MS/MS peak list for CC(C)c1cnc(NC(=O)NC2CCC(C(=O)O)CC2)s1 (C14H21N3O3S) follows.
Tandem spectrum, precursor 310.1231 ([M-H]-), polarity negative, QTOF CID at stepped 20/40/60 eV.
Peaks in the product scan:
97.994 [0.17] C3H2N2S-, 141.049 [0.60] C6H9N2S-, 142.087 [1.00] C7H12NO2-, 168.067 [0.88] C8H10NO3-
Collision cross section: 181.7
